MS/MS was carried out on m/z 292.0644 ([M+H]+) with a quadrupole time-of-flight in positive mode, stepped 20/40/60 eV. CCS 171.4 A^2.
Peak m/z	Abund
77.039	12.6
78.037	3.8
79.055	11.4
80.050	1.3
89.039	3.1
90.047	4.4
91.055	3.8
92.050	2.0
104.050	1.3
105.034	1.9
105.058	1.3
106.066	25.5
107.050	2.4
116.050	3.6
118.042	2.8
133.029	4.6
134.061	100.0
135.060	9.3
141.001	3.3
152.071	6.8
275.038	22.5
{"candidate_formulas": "C14H13NO4S (+2.0 ppm), C9H20Cl2NO3P (+4.6 ppm), C11H12ClF2N3O2 (-5.1 ppm), C14H10FNO5 (+9.7 ppm); 45 CHNOPSFCl formulas within 10 ppm", "formula": "C14H13NO4S", "neutral_losses": "H3N (ammonia) to 275.038", "diagnostic_ions": "91.055 = benzyl/tropylium; 77.039 = phenyl", "smiles": "NC(=O)c1cccc(CS(=O)(=O)c2ccc(O)cc2)c1"}
